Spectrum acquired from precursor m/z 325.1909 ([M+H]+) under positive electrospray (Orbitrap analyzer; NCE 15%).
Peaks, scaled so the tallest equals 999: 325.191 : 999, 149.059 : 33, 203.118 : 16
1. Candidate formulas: C20H24N2O2 (-0.5 ppm), C15H25ClN6 (+2.2 ppm), C15H27F3N2S (-3.3 ppm), C14H30Cl2N4 (-3.5 ppm); 13 CHNOPSFCl formulas within 5 ppm
2. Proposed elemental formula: C20H24N2O2
3. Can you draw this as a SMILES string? COc1cc(C(=O)N2CCC(Cc3cccnc3)CC2)ccc1C
